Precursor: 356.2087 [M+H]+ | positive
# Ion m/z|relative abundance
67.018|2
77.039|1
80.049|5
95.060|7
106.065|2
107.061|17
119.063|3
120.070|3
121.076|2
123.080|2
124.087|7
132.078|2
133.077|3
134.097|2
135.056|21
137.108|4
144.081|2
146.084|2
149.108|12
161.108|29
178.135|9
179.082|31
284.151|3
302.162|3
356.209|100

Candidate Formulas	C11H27ClFN9O (+0.9 ppm), C19H25N5O2 (+1.7 ppm), C19H33NOS2 (+3.0 ppm), C13H27F2N5O4 (-4.8 ppm), C11H30ClN9S (-5.4 ppm); 34 CHNOPSFCl formulas within 10 ppm
Formula	C19H25N5O2
Groups	amide; imidazole; pyrazole
Smiles	CC1Cc2c(C(=O)N3CCc4c(ncn4C4CCC4)C3)n[nH]c2C(C)O1
Instrument	Bruker timsTOF Pro 2
Collision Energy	stepped 20/40/60 eV
Ccs	196.3
